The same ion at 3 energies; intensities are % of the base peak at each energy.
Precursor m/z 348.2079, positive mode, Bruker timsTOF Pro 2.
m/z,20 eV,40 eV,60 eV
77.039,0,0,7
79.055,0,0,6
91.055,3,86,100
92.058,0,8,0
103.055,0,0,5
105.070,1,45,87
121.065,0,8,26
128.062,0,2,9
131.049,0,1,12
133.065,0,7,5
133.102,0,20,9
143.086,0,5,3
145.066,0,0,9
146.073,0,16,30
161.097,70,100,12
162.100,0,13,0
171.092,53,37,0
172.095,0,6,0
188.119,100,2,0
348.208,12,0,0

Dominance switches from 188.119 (C11H14N3+) to 91.055 (C7H7+) across the collision energy range.
Precursor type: [M+H]+
Annotated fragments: 188.119 C11H14N3+; 171.092 C11H11N2+; 161.097 C11H13O+; 146.073 C8H8N3+; 133.102 C10H13+; 131.049 C9H7O+; 121.065 C8H9O+; 105.070 C8H9+
Which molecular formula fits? C22H25N3O
Structure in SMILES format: Cc1ccc2c(c1)C(NCc1nccn1Cc1ccccc1)CCCO2
Best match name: N-[(1-benzyl-1H-imidazol-2-yl)methyl]-7-methyl-2,3,4,5-tetrahydro-1-benzoxepin-5-amine
